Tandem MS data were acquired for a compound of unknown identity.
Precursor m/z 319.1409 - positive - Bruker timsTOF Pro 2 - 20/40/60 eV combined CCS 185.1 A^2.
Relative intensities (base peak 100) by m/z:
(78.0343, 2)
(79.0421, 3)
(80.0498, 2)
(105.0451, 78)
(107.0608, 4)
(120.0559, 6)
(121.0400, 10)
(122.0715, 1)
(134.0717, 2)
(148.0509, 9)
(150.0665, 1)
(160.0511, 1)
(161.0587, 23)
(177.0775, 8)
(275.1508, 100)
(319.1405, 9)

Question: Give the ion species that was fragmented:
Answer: [M+H]+
Question: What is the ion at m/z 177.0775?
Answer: C8H9N4O+
Question: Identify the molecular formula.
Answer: C15H18N4O4
Question: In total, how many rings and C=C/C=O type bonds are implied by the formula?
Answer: 9
Question: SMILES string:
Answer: CC(C)(C)C(C(=O)O)C(=O)NCc1nc(-c2ccncc2)no1
